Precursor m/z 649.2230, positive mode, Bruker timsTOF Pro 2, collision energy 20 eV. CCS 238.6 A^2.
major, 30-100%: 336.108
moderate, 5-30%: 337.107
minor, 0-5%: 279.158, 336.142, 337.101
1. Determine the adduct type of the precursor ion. [2M+Na]+
2. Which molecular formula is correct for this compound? C15H15N5O3
3. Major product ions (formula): 336.108 C15H15N5NaO3+
